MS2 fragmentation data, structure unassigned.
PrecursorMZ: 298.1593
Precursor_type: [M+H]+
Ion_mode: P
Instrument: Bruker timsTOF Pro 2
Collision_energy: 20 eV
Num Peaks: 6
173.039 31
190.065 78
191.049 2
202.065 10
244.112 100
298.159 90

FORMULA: C14H23N3O2S
SMILES: CC(C)c1nc(S(=O)(=O)N(CC2CC2)CC2CC2)c[nH]1
NAME: N,N-bis(cyclopropylmethyl)-2-(propan-2-yl)-1H-imidazole-4-sulfonamide
